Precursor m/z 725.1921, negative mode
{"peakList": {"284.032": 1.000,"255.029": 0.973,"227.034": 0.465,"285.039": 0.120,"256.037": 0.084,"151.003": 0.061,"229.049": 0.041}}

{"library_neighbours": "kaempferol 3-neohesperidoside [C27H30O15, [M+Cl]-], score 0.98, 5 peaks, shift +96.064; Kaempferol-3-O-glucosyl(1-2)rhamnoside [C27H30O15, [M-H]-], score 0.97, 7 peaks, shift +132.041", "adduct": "[M-H]-", "formula": "C32H38O19", "fragments": "285.039 C15H9O6-, 284.032 C15H8O6-, 256.037 C14H8O5-, 255.029 C14H7O5-, 151.003 C7H3O4-", "np_class": "Shikimates and Phenylpropanoids / Flavonoids / Flavonols", "name": "Camelliaside B", "smiles": "CC1OC(OCC2OC(Oc3c(-c4ccc(O)cc4)oc4cc(O)cc(O)c4c3=O)C(OC3OCC(O)C(O)C3O)C(O)C2O)C(O)C(O)C1O", "reported_from": "Vicia faba, Phaseolus vulgaris, Camellia sinensis", "instrument": "Orbitrap ID-X", "collision_energy": "60% (normalized)"}
